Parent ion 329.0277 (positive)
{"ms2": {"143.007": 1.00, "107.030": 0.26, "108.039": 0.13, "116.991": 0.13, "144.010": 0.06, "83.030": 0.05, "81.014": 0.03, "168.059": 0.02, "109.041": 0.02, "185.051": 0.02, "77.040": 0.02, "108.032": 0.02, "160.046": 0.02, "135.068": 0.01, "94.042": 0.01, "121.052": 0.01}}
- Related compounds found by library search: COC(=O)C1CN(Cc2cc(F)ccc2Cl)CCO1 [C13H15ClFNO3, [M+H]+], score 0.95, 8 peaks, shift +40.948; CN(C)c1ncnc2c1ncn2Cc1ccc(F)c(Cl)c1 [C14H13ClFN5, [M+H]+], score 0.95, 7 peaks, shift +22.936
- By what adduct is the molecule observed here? [M+H]+
- State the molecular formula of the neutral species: C12H10ClFN4O2S
- Compound: 1-(4-chloro-3-fluorophenyl)-N-(4-cyano-1-methyl-1H-pyrazol-3-yl)methanesulfonamide
- Annotation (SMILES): Cn1cc(C#N)c(NS(=O)(=O)Cc2ccc(Cl)c(F)c2)n1
- Instrument: Bruker timsTOF Pro 2
- CE: 60 eV
- Collision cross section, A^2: 163.9
